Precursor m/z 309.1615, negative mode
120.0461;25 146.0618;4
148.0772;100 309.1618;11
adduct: [M-H]-
neutral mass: 310.1681
formula: C19H22N2O2
precursor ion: C19H21N2O2-
fragments: 148.0772 C9H10NO-; 146.0618 C9H8NO-; 120.0461 C7H6NO-
smiles: Cc1cccc(C)c1NCC(=O)N1CCCc2cccc(O)c21
instrument: Bruker timsTOF Pro 2
collision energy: stepped 20/40/60 eV
ccs: 176.1
